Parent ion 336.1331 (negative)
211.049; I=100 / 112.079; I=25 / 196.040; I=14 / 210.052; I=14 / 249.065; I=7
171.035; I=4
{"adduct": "[M-H]-", "formula": "C17H18F3N3O", "precursor_ion": "C17H17F3N3O-", "fragments": "249.065 C13H8F3N2-, 211.049 C10H6F3N2-, 196.040 C10H5F3N-, 112.079 C6H10NO-", "smiles": "CNC(=O)C1(C)CCN(c2ccnc3cc(C(F)(F)F)ccc23)C1", "instrument": "Bruker timsTOF Pro 2", "collision_energy": "60 eV", "ccs": "178.9"}
